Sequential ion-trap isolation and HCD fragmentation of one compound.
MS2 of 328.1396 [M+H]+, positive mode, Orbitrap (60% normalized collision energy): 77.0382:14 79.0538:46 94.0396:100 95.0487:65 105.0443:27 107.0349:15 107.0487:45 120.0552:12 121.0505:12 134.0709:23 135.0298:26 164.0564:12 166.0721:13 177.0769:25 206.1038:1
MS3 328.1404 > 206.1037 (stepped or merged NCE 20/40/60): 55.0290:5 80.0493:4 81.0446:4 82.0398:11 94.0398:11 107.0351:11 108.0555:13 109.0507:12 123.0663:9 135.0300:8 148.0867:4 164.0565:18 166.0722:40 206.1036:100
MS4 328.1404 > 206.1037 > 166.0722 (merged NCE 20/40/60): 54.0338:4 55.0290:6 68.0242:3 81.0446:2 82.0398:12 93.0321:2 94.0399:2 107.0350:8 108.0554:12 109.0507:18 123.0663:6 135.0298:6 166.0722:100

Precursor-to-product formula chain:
C16H18N5O3+ -(C7H6O2)-> C9H12N5O+ -(C3H4)-> C6H8N5O+
Q: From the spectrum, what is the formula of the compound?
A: C16H17N5O3
Q: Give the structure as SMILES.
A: CC(C)n1nccc1-c1nnc(NC(=O)COc2ccccc2)o1
